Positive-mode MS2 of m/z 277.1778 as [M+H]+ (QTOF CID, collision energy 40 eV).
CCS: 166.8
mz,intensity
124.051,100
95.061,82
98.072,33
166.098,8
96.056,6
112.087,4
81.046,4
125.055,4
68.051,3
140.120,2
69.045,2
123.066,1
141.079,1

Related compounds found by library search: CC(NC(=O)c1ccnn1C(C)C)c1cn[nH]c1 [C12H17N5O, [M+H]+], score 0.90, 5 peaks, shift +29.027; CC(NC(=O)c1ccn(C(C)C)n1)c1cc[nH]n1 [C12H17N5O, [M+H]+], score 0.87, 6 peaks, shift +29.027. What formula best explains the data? C13H20N6O. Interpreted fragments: 124.051 C5H6N3O+, 98.072 C4H8N3+, 95.061 C5H7N2+. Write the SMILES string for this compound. Cc1cc(NC(=O)NCCc2cn[nH]c2)nn1C(C)C.
